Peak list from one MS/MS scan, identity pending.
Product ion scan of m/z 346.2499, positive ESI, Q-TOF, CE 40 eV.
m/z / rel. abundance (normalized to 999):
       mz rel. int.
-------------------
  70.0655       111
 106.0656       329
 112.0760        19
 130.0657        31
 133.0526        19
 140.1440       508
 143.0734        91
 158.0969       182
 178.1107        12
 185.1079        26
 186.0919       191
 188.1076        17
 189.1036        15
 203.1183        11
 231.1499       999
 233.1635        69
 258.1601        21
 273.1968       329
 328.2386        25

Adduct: [M+H]+
Neutral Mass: 345.2416
Precursor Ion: C20H32N3O2+
Fragments: 273.1968 C17H25N2O+; 231.1499 C14H19N2O+; 186.0919 C12H12NO+; 140.1440 C9H18N+; 106.0656 C7H8N+
Formula: C20H31N3O2
Rdbe: 7
Groups: amide; lactam; aniline nitrogen; benzene ring
Smiles: CN(C)C(=O)Cc1ccc(NC2CCCN(CC(C)(C)C)C2=O)cc1
